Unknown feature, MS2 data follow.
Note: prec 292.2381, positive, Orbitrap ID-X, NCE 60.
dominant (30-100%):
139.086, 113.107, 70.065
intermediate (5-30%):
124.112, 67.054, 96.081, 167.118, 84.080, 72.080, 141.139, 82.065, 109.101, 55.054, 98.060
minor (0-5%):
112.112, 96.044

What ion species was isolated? [M+H]+. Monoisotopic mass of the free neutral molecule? 291.2311. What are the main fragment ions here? 139.086 C7H11N2O+; 124.112 C8H14N+; 113.107 C6H13N2+; 70.065 C4H8N+; 67.054 C5H7+. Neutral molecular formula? C17H29N3O. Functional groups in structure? tertiary amine, urea, pyrrolidine. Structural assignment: O=C(NCC12CCC(CC1)C2)N1CCC(N2CCCC2)C1.
